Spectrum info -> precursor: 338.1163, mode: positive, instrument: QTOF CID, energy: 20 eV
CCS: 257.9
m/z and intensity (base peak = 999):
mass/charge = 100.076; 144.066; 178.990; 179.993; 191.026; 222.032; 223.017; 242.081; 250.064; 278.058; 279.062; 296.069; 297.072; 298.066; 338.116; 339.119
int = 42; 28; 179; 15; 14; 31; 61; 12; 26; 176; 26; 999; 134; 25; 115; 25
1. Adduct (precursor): [M+H]+
2. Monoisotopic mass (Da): 337.1081
3. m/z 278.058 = C14H13ClNO3+
4. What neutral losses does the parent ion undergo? C3H6 (propene) to 296.069
5. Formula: C17H20ClNO4
6. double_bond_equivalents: 8
7. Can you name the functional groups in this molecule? amide, benzene ring, morpholine, furan, aryl chloride
8. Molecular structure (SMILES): C(OC(C)C)C1CN(C(=O)c2oc3ccccc3c2Cl)CCO1
